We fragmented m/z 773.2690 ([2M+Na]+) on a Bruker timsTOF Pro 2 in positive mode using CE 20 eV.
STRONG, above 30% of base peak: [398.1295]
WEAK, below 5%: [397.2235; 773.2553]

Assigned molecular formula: C19H19F2N3O3.
